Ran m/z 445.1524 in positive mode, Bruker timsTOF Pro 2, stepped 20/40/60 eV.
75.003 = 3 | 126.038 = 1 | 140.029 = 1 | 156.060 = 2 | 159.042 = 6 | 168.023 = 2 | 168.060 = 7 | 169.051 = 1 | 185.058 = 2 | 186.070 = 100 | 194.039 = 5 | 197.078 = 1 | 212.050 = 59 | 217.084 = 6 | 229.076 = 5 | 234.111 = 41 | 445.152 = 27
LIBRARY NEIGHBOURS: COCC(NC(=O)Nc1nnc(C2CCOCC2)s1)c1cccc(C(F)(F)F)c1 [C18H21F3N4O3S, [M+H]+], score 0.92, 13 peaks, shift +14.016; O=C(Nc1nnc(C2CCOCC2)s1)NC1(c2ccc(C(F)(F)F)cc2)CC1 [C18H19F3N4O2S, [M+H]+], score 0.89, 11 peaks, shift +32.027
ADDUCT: [M+H]+
FORMULA: C19H23F3N4O3S
PRECURSOR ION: C19H24F3N4O3S+
GROUPS: methoxy, urea, benzene ring, trifluoromethyl
SMILES: COCCC(NC(=O)Nc1nnc(C2CCOCC2)s1)c1cccc(C(F)(F)F)c1
